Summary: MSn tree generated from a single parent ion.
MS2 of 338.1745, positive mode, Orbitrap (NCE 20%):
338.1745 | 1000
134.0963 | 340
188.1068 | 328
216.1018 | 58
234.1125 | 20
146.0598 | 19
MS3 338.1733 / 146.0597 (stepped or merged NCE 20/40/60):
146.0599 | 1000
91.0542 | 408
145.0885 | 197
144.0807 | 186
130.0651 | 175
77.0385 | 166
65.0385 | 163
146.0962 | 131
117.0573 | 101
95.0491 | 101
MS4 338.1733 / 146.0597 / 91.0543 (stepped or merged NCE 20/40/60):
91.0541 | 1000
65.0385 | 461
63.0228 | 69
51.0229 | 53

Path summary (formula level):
C21H24NO3+, minus C12H16O2 gives C9H8NO+, minus C2HNO gives C7H7+
adduct	[M+H]+
formula	C21H23NO3
smiles	C(=O)(Oc1ccc(C)c(C)c1)C1CC(=O)N(c2ccc(C)c(C)c2)C1
